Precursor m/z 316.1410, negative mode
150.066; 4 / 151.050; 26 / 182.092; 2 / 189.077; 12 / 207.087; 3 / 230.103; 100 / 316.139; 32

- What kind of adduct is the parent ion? [M-H]-
- Formula: C15H19N5O3
- Fragmentation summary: 230.103 C11H12N5O-, 189.077 C9H9N4O-, 150.066 C7H8N3O-
- Compound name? 2-ethoxy-N-(3-methyl-1-(4-oxo-4,5,6,7-tetrahydro-3H-cyclopenta(d)pyrimidin-2-yl)-1H-pyrazol-5-yl)acetamide
- SMILES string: C1CCc2[nH]c(-n3nc(C)cc3NC(=O)COCC)nc(=O)c21
- MS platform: Orbitrap ID-X
- Which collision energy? NCE 30%
